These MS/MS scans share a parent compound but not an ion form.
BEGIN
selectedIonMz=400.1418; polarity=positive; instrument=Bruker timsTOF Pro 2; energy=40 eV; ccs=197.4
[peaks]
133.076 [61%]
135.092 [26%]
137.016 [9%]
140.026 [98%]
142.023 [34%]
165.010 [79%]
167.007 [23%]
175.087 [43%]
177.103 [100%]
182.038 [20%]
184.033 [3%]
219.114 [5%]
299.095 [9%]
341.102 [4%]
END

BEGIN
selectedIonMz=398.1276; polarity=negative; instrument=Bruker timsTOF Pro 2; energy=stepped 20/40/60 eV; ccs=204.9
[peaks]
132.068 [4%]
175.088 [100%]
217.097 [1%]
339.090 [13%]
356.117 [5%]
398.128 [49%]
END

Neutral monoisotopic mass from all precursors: 399.1345 from 400.1418 as [M+H]+, 399.1349 from 398.1276 as [M-H]-.
Formula: C21H22ClN3O3
Fragments: from the [M-H]- precursor, 356.117 C19H19ClN3O2-, 339.090 C19H16ClN2O2-, 175.088 C10H11N2O-
Smiles: CC(=O)NC(CC(=O)Nc1ccc2c(c1)CCN2C(C)=O)c1ccc(Cl)cc1
